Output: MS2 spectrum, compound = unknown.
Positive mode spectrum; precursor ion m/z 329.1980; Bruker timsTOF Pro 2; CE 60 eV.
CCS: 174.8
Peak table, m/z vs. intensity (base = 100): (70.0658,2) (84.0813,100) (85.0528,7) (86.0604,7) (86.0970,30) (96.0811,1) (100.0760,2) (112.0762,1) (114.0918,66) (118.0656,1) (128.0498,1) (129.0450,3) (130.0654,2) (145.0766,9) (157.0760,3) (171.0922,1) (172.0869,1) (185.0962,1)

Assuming [M+H]+, what neutral mass results? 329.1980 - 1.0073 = 328.1907 Da.
formula_candidates=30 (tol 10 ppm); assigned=C18H24N4O2; error=+2.4 ppm; rdbe=9
Working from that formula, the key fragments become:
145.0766 C9H9N2+, loss of C9H16N2O2
114.0918 C6H12NO+, loss of C12H13N3O
86.0970 C5H12N+, loss of C13H13N3O2
86.0604 C4H8NO+, loss of C14H17N3O
84.0813 C5H10N+, loss of C13H15N3O2
Spectrum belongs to 2-[4-(4-ethylmorpholine-2-carbonyl)piperazin-1-yl]benzonitrile (C18H24N4O2); structure given as CCN1CCOC(C(=O)N2CCN(c3ccccc3C#N)CC2)C1.
Isomeric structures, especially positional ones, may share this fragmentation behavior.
